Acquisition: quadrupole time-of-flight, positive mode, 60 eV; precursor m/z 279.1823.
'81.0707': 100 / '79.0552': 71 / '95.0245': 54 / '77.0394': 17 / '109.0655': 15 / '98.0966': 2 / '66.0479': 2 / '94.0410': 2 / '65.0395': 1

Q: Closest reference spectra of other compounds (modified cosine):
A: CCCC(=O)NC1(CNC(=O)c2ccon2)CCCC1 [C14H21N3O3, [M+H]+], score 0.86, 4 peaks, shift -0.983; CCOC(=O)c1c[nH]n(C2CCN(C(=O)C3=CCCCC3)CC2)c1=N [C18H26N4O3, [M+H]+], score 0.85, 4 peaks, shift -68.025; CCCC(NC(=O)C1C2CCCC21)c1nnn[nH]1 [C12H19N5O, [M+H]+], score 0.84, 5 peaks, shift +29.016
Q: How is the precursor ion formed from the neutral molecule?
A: [M+H]+
Q: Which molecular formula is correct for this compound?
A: C14H22N4O2
Q: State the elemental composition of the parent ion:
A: C14H23N4O2+
Q: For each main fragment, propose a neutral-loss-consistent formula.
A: 109.0655 C7H9O+; 95.0245 C4H3N2O+; 81.0707 C6H9+; 79.0552 C6H7+; 77.0394 C6H5+
Q: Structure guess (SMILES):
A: CC(C)n1nccc1C(=O)NC1CCCCC1C(N)=O
